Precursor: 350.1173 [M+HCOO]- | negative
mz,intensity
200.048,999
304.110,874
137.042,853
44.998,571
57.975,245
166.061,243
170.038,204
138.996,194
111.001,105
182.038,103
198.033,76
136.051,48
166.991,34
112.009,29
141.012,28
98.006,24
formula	C15H19N3O2S
smiles	CNC(=O)Cn1c(CO)cnc1SCc1ccccc1C
instrument	Orbitrap ID-X
collision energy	merged NCE 15/20/60
